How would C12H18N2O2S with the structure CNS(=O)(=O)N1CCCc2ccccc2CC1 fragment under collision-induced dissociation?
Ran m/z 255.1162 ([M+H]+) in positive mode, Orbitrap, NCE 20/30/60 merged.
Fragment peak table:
>30%: [255.116, 160.112, 117.070]
5-30%: [225.068, 224.074, 132.081, 131.085, 115.054, 91.054]
